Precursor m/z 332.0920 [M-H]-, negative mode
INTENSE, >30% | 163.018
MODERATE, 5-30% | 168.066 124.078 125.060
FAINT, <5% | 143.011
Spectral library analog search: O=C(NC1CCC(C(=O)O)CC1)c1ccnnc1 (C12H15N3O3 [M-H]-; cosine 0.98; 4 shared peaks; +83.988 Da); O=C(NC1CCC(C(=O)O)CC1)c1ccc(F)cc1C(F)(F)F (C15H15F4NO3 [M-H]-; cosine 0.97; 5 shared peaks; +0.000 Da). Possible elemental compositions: C15H15F4NO3 (+1.4 ppm), C10H17Cl2N9 (+2.6 ppm), C11H17FN5O4P (-2.8 ppm), C13H15N7O2S (-4.6 ppm), C21H13F2NO (+8.3 ppm); 72 CHNOPSFCl formulas within 10 ppm. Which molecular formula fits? C15H15F4NO3. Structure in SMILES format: c1(C(F)(F)F)cccc(C(=O)NC2CCC(C(=O)O)CC2)c1F. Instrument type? Bruker timsTOF Pro 2. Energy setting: 40 eV. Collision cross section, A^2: 178.7.
